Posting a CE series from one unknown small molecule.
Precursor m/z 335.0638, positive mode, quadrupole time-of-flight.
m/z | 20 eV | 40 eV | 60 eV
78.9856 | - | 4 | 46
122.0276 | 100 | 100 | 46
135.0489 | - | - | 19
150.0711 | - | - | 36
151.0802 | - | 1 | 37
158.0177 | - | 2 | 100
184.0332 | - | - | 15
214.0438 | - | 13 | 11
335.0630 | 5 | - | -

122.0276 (C3H8NO2S+) dominates at low energy and 158.0177 (C7H6ClFN+) at high energy.
Precursor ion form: [M+H]+
Assign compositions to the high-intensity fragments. 214.0438 C10H10ClFNO+; 184.0332 C9H8ClFN+; 158.0177 C7H6ClFN+; 150.0711 C9H9FN+; 122.0276 C3H8NO2S+; 78.9856 CH3O2S+
What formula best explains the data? C13H16ClFN2O3S
Give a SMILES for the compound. O=S(C)(=O)N(C)CC(=O)N1CCCc2ccc(F)c(Cl)c21
